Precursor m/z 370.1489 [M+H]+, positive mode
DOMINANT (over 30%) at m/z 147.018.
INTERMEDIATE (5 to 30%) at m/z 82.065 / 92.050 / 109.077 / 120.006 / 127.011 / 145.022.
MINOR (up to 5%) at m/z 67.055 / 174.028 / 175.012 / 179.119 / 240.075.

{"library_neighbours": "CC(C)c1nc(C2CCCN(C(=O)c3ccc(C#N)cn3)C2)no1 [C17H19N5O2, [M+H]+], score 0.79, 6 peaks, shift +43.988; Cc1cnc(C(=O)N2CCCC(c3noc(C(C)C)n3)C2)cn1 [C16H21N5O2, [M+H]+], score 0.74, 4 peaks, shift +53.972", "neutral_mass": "369.1413", "candidate_formulas": "C16H18F3N5O2 (+1.0 ppm), C19H20FN5S (-2.0 ppm), C16H27ClF2NO2P (-5.4 ppm), C21H18F3N3 (-9.9 ppm); 76 CHNOPSFCl formulas within 10 ppm", "formula": "C16H18F3N5O2", "fragments": "147.018 C5H2F3N2+; 92.050 C6H6N+; 82.065 C5H8N+", "smiles": "n1cc(C(=O)NC2(c3noc(C(C)C)n3)CCCC2)nc(C(F)(F)F)c1", "instrument": "Bruker timsTOF Pro 2", "collision_energy": "60 eV", "ccs": "183.1"}
